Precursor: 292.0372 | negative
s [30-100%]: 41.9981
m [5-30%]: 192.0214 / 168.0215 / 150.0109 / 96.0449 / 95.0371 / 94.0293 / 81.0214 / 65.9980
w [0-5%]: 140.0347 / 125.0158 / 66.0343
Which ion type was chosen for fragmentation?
[M-H]-
Formulas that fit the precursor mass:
C15H13ClFNS (+1.2 ppm), C8H4F5N7 (-1.2 ppm), C5H11ClF3N7S (+2.6 ppm), C14H12ClNO4 (-3.4 ppm); 27 CHNOPSFCl formulas within 5 ppm
Suggest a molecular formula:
C14H12ClNO4
Assigned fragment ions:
168.0215 C8H7ClNO-; 150.0109 C8H5ClN-; 140.0347 C6H6NO3-; 125.0158 C7H6Cl-; 96.0449 C5H6NO-; 95.0371 C5H5NO-; 94.0293 C5H4NO-; 41.9981 CNO-
Substructure-indicative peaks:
41.9981 = cyanate
Which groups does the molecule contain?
carboxylic acid, amide, benzene ring, furan, aryl chloride
Write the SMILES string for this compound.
Cc1cc(Cl)ccc1C(=O)NCc1ccc(C(=O)O)o1
Instrument:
Orbitrap ID-X
CE:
NCE 60%
